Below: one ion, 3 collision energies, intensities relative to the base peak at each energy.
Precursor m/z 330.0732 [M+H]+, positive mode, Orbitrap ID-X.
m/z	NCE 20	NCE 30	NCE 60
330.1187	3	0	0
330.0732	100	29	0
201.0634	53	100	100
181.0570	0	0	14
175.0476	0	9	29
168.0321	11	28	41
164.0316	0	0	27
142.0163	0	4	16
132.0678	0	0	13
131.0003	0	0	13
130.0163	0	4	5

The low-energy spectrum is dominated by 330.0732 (C13H12ClF3N5+), the high-energy spectrum by 201.0634 (C9H8F3N2+).
1. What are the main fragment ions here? 201.0634 C9H8F3N2+, 181.0570 C9H7F2N2+, 175.0476 C7H6F3N2+, 168.0321 C7H7ClN3+, 142.0163 C5H5ClN3+
2. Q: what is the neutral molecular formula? C13H11ClF3N5
3. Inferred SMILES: FC(F)(F)c1ccnc(N2CC(Nc3ncc(Cl)cn3)C2)c1
